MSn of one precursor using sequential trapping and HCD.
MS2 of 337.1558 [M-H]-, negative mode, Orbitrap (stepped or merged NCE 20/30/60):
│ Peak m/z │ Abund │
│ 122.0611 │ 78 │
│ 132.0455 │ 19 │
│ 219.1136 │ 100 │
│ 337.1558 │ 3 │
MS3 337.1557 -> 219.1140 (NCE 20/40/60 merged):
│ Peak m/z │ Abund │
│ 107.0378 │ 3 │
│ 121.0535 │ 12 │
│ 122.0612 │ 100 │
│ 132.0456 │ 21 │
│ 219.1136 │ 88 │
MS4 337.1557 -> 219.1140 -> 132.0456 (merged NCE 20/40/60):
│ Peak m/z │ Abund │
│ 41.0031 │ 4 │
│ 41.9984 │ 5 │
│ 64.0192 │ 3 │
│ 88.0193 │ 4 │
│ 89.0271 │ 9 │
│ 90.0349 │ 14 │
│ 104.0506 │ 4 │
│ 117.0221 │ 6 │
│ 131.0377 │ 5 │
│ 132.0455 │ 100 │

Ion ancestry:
C20H21N2O3- -(C8H6O)-> C12H15N2O2- -(C4H9NO)-> C8H6NO-
{"formula": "C20H22N2O3", "smiles": "Cc1ccc(NC(=O)C2CCCN2C(=O)Cc2ccccc2)c(O)c1"}
